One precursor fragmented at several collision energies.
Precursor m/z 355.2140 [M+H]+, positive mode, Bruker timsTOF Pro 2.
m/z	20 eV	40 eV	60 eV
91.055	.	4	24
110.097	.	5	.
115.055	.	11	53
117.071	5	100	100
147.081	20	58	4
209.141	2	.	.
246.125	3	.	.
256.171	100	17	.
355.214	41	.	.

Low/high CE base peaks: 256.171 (C17H22NO+) / 117.071 (C9H9+).
Formula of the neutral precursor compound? C20H26N4O2
Top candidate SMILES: C(c1ccc2c(c1)COCC2)N1CCC(C2CC2)C1c1n[nH]c(=O)n1C
